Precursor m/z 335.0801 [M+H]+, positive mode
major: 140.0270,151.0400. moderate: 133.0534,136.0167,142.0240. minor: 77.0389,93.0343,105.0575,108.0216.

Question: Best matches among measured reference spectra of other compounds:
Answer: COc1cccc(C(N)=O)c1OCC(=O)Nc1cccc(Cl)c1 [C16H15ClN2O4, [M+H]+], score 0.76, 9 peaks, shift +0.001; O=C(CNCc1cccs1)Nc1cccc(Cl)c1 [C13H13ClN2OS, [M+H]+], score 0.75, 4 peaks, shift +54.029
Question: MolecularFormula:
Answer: C16H15ClN2O4
Question: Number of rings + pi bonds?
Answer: 10
Question: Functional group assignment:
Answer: amide; methoxy; benzene ring; aryl chloride
Question: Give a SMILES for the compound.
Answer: COc1cccc(C(N)=O)c1OCC(=O)Nc1ccc(Cl)cc1
Question: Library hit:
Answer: 2-{[(4-chlorophenyl)carbamoyl]methoxy}-3-methoxybenzamide
Question: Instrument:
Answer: Bruker timsTOF Pro 2
Question: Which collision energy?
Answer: 40 eV
Question: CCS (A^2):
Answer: 179.0
